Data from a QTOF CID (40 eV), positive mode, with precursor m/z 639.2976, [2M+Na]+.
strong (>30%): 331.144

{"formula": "C16H21FN2O3"}
